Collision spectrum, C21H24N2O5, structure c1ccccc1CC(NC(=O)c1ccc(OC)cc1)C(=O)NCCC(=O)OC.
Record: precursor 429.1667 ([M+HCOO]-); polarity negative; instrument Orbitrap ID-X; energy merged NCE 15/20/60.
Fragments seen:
<peak_list>
<pt mz="297.1224" intensity="100"/>
<pt mz="41.9979" intensity="30"/>
<pt mz="383.1590" intensity="24"/>
<pt mz="44.9976" intensity="19"/>
<pt mz="150.0549" intensity="15"/>
<pt mz="146.0600" intensity="11"/>
<pt mz="191.0447" intensity="2"/>
</peak_list>
